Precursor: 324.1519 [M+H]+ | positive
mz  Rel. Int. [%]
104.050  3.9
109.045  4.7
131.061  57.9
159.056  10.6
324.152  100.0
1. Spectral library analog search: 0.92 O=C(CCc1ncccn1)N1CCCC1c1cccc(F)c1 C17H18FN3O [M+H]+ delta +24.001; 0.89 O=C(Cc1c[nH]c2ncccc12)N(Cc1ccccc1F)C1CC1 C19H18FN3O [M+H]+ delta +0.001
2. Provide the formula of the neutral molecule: C19H18FN3O
3. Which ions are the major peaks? 159.056 C9H7N2O+, 109.045 C7H6F+, 104.050 C7H6N+
4. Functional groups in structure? amide, benzene ring, pyridine, aryl fluoride
5. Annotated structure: c1cc(F)cc(CN(C(=O)Cc2c[nH]c3ncccc23)C2CC2)c1
6. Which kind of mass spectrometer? Bruker timsTOF Pro 2
7. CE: stepped 20/40/60 eV
8. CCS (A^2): 175.4
